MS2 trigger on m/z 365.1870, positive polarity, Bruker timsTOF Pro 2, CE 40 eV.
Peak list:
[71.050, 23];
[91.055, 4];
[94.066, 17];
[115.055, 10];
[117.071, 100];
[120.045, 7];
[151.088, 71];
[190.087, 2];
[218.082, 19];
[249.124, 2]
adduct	[M+H]+
formula	C22H24N2O3
smiles	CN(C(=O)c1cccc(NC(=O)C2CCCO2)c1)C1CCc2ccccc21
name	N-{3-[(2,3-dihydro-1H-inden-1-yl)(methyl)carbamoyl]phenyl}oxolane-2-carboxamide
